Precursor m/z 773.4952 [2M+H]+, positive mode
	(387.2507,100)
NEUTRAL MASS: 386.2430
FORMULA: C20H30N6O2
FRAGMENTS: 387.2507 C20H31N6O2+
INSTRUMENT: Bruker timsTOF Pro 2
COLLISION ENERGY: 20 eV
CCS: 277.3
